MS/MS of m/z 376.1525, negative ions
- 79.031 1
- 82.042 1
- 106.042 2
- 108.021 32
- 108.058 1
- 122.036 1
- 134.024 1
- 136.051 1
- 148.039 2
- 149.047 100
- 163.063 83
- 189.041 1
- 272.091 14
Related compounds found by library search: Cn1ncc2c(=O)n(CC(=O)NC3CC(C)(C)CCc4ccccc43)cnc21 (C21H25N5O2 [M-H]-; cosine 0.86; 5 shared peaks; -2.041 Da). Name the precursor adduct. [M-H]-. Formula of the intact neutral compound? C19H19N7O2. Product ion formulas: 272.091 C11H10N7O2-; 163.063 C7H7N4O-; 149.047 C6H5N4O-; 108.021 C4H2N3O-. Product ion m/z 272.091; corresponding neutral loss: C8H8. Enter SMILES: c1cccc(CCn2nccc2NC(=O)Cn2cnc3c(cnn3C)c2=O)c1. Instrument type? Bruker timsTOF Pro 2. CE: 40 eV. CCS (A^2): 187.3.
